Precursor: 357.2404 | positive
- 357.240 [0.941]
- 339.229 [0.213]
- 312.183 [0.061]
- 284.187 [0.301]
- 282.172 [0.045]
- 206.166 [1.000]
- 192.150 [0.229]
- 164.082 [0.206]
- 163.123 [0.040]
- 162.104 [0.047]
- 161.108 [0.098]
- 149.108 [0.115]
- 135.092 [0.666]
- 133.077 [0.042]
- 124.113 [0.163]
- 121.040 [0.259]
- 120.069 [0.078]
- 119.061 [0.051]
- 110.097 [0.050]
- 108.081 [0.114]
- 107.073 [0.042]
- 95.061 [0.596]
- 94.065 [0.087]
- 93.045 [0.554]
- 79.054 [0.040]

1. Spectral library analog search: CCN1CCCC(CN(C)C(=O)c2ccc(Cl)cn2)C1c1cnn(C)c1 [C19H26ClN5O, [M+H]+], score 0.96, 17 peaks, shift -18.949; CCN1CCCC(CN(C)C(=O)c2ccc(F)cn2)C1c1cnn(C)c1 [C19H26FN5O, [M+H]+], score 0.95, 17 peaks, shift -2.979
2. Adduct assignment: [M+H]+
3. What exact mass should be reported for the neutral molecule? 356.2325
4. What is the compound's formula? C19H28N6O
5. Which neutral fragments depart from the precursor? H2O (water) to 339.229
6. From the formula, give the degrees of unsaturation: 9
7. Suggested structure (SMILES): CCN1CCCC(CN(C)C(=O)c2cnc(C)cn2)C1c1cnn(C)c1
8. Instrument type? Bruker timsTOF Pro 2
9. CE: 20/40/60 eV combined
10. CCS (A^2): 187.8
